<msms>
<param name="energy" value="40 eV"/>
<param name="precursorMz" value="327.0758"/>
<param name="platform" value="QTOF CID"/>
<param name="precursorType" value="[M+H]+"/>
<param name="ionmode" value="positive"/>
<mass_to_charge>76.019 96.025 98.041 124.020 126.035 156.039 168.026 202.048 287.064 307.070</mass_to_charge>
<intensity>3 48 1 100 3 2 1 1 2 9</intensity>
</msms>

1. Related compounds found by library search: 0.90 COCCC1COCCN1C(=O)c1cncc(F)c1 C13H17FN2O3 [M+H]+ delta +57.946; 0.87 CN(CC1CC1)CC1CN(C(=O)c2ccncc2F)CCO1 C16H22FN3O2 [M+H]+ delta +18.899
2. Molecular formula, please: C15H10F4N2O2
3. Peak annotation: 307.070 C15H10F3N2O2+; 126.035 C6H5FNO+; 124.020 C6H3FNO+
4. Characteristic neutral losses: FH (hydrogen fluoride) to 307.070
5. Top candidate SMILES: O=C(c1cncc(F)c1)N1CCOc2ccc(C(F)(F)F)cc21
